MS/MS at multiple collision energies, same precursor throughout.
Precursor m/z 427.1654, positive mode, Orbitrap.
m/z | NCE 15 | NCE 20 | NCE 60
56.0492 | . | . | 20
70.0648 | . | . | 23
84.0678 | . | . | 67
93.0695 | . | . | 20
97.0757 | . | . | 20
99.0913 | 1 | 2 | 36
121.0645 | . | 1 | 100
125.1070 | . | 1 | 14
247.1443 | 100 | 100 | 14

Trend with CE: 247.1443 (C14H19N2O2+) dominant early, 121.0645 (C8H9O+) dominant late.
{"adduct": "[M+H]+", "fragments": "247.1443 C14H19N2O2+, 125.1070 C7H13N2+, 121.0645 C8H9O+, 99.0913 C5H11N2+, 97.0757 C5H9N2+, 93.0695 C7H9+, 84.0678 C4H8N2+, 70.0648 C4H8N+", "formula": "C21H23ClN6O2", "smiles": "CC(Oc1ccccc1)C(=O)N1CCN(Cc2nnnn2-c2ccc(Cl)cc2)CC1"}
